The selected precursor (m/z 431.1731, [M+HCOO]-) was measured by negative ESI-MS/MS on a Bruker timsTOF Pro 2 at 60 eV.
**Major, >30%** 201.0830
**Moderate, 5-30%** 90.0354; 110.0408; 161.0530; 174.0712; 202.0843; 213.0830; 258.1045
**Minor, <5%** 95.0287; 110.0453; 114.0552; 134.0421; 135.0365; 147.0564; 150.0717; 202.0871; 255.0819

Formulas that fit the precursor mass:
C16H27F4N2O2P (+0.7 ppm), C20H23FN4O3 (-1.4 ppm), C15H32ClN2O5P (+3.0 ppm), C12H24F2N6O6 (+6.1 ppm), C11H28ClN8O3P (+10.0 ppm); 92 CHNOPSFCl formulas within 10 ppm
Molecular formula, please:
C20H23FN4O3
Exercise: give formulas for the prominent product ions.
258.1045 C14H13FN3O-, 213.0830 C13H10FN2-, 201.0830 C12H10FN2-, 161.0530 C9H6FN2-, 90.0354 C6H4N-
What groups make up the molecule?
amide, lactam, benzene ring, pyrazole, aryl fluoride
Q: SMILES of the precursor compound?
CN1C(=O)CC(CNC(=O)C2CCOC2)C1c1cnn(-c2ccc(F)cc2)c1
